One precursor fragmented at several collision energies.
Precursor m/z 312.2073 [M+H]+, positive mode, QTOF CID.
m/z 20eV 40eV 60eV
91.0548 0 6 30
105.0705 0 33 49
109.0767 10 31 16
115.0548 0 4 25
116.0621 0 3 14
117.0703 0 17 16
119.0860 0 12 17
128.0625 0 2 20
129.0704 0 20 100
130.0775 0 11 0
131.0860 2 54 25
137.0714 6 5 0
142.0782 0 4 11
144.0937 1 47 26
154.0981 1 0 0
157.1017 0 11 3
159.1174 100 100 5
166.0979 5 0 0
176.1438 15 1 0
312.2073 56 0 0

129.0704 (C10H9+) becomes the base peak at high energy, while 159.1174 (C12H15+) holds that role at low energy.
Question: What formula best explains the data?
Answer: C19H25N3O
Question: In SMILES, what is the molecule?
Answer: Cc1ccc2c(c1)CN(C(=O)C(C)c1cnn(C)c1)C(C)(C)C2
Question: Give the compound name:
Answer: 2-(1-methyl-1H-pyrazol-4-yl)-1-(3,3,7-trimethyl-1,2,3,4-tetrahydroisoquinolin-2-yl)propan-1-one
